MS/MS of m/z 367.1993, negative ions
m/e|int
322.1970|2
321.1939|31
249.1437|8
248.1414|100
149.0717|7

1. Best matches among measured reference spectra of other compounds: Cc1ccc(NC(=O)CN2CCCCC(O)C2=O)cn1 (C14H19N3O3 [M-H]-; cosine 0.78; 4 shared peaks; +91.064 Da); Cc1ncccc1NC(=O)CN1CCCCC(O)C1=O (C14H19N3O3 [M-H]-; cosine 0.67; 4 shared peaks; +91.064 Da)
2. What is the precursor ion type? [M+HCOO]-
3. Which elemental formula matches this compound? C16H26N4O3
4. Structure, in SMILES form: C(=O)(CC1(O)CCCN(C(=O)Cc2c(C)nn(C)c2C)C1)NC
5. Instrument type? Bruker timsTOF Pro 2
6. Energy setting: stepped 20/40/60 eV
7. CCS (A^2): 185.8
